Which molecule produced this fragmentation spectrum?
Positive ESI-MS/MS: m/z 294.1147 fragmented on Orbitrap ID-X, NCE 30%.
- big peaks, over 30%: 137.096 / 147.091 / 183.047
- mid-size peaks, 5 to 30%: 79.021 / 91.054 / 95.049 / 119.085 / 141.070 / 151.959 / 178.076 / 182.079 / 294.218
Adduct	[M+H-H2O]+
Formula	C15H21NO4S
Smiles	CC(C)c1ccc(S(=O)(=O)NC2CCC(C(=O)O)C2)cc1
